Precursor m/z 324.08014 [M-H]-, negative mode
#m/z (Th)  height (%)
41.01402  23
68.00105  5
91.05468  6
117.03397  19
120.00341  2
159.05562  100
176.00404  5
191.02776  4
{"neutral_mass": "325.0885", "candidate_formulas": "C10H12FN9OS (+1.4 ppm), C9H14ClF2N7O2 (+2.6 ppm), C17H15N3O2S (-3.3 ppm), C17H12FN3O3 (+3.5 ppm); 34 CHNOPSFCl formulas within 5 ppm", "formula": "C17H15N3O2S", "smiles": "CSc1ccccc1-c1nnc(NC(=O)Cc2ccccc2)o1", "instrument": "Orbitrap ID-X", "collision_energy": "60% (normalized)"}
